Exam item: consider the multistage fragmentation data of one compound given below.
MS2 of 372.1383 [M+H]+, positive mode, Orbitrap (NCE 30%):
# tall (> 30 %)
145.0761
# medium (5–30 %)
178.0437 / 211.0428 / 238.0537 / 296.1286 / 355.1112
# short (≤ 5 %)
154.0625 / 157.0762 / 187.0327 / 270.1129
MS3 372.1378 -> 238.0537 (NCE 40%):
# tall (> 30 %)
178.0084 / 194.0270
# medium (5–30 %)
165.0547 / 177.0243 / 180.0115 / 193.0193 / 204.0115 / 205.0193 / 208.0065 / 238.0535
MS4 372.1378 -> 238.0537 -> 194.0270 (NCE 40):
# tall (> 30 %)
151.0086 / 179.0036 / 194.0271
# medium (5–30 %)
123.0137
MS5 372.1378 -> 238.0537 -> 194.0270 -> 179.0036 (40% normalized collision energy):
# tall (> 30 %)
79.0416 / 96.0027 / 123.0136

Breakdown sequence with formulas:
C19H22N3O3S+ -(C8H10N2)-> C11H12NO3S+ -(C2H4O)-> C9H8NO2S+ -(CH3)-> C8H5NO2S+
- Neutral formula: C19H21N3O3S
- Write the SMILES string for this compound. COc1cc(C2CC(c3ccccc3)=NN2C(N)=S)cc(OC)c1OC
